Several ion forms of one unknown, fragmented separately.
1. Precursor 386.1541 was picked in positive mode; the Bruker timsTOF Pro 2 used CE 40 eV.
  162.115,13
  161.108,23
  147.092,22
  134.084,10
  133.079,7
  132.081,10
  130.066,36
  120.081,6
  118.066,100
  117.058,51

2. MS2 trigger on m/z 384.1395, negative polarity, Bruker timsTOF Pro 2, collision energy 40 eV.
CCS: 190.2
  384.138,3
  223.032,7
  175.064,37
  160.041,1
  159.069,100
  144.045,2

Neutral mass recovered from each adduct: 385.1468 from 386.1541 as [M+H]+; 385.1468 from 384.1395 as [M-H]-.
{"formula": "C20H23N3O3S", "fragments": "from the [M-H]- precursor, 159.069 C10H9NO-", "smiles": "C1c2ccccc2N(S(=O)(=O)c2ccc3c(c2)C(C)(C)C(=O)N3)CCN1C"}
